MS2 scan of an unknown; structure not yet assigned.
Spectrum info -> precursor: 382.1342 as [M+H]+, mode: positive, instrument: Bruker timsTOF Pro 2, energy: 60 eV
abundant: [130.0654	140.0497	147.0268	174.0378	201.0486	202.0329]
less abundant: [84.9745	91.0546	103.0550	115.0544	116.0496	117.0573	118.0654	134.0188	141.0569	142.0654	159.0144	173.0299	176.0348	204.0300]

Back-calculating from [M+H]+, 382.1342 - 1.0073 yields a neutral mass of 381.1269 Da.
Within 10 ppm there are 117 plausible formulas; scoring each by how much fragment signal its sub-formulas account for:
C16H20FN5O3S -0.4 ppm, 99%
C17H24N3O3PS -1.8 ppm, 99%
C18H24ClN3O2S -2.2 ppm, 99%
C10H21FN9O2PS +2.3 ppm, 94%
C19H19N5O2S +2.6 ppm, 99%
Parsimony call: C19H19N5O2S (+2.6 ppm, RDBE 13) beats C16H20FN5O3S, which covers the fragments equally but needs more heteroatom kinds.
Fragment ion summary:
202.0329 C11H8NOS+, loss of C8H12N4O
201.0486 C11H9N2S+, loss of C8H11N3O2
174.0378 C10H8NS+, loss of C9H12N4O2
173.0299 C10H7NS+, loss of C9H13N4O2
159.0144 C9H5NS+, loss of C10H15N4O2
91.0546 C7H7+, loss of C12H13N5O2S
Verdict: 1-(1-methyl-1H-pyrazol-4-yl)-4-[2-(2-methylphenyl)-1,3-thiazole-4-carbonyl]piperazin-2-one, formula C19H19N5O2S, SMILES Cc1ccccc1-c1nc(C(=O)N2CCN(c3cnn(C)c3)C(=O)C2)cs1.
